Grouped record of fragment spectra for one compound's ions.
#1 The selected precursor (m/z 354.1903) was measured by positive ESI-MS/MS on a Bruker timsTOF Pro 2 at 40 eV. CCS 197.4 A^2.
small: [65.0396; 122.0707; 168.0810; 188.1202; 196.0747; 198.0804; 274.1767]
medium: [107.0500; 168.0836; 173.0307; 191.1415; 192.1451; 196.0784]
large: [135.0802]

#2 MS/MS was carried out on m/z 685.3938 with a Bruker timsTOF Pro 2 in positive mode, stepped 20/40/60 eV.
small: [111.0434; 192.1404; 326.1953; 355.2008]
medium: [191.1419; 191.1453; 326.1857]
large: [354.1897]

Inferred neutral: 331.2011 from 354.1903 as [M+Na]+; 331.2023 from 685.3938 as [2M+Na]+
{"formula": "C17H25N5O2", "fragments": "from the [2M+Na]+ precursor, 354.1897 C17H25N5NaO2+, 191.1419 C13H19O+", "smiles": "CC(C)COc1ccc(C(C)(C)C(=O)N(C)Cc2nnn[nH]2)cc1", "name": "N,2-dimethyl-2-[4-(2-methylpropoxy)phenyl]-N-[(1H-1,2,3,4-tetrazol-5-yl)methyl]propanamide"}
